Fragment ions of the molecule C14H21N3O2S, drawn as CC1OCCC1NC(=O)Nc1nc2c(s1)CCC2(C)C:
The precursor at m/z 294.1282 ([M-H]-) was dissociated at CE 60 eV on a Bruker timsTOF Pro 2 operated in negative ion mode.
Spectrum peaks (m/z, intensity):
BIG PEAKS (over 30%): 83.9915,111.0023,140.0545
MID-SIZE PEAKS (5 to 30%): 65.0135,67.0298,72.0049,97.9939,99.0019,126.0447,167.0662
SMALL PEAKS (up to 5%): 108.9865,131.0605,167.0622
CCS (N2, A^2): 178.0
